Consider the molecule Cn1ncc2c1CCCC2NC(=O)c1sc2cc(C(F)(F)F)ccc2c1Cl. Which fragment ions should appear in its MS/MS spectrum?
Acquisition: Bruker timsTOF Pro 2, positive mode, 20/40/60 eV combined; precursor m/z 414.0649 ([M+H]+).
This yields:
m/z intensidad
93.058 2
94.066 6
108.081 3
120.069 3
135.092 100
234.960 4
262.955 7
414.067 96
